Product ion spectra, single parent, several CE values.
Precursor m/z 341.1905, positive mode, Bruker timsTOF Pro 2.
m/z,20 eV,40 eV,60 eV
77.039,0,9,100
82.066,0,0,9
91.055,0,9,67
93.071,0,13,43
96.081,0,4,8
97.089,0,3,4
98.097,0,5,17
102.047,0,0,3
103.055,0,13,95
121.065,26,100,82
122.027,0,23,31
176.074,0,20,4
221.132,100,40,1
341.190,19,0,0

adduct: [M+H]+
formula: C17H28N2O3S
smiles: CCN(CC1CCCN(S(C)(=O)=O)C1)C(C)c1cccc(O)c1
name: 3-(1-{ethyl[(1-methanesulfonylpiperidin-3-yl)methyl]amino}ethyl)phenol
